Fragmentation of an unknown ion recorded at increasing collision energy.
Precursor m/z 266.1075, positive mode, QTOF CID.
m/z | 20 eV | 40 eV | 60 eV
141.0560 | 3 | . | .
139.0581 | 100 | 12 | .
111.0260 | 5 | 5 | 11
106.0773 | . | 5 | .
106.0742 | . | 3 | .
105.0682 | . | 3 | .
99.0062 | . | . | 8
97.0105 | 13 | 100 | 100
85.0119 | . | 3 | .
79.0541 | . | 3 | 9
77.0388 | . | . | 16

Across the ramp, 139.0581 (C8H11S+) is the base peak at the low end and 97.0105 (C5H5S+) at the high end.
Which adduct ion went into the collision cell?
[M+H]+
Which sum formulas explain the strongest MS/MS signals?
139.0581 C8H11S+, 97.0105 C5H5S+
Give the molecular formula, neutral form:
C11H15N5OS
Which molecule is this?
N-[2-methyl-1-(thiophen-2-yl)propyl]-2-(1H-1,2,3,4-tetrazol-1-yl)acetamide
Report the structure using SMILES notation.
CC(C)C(NC(=O)Cn1cnnn1)c1cccs1
